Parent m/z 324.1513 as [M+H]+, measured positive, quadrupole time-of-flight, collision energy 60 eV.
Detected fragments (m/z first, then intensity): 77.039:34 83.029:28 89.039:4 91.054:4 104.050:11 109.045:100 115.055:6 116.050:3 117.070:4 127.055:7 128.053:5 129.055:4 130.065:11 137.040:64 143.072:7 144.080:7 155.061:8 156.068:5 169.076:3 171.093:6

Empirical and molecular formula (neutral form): C19H18FN3O
Putative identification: 2-fluoro-3-methyl-N-[2-(1-phenyl-1H-pyrazol-4-yl)ethyl]benzamide
Proposed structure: c1ccc(C)c(F)c1C(=O)NCCc1cnn(-c2ccccc2)c1
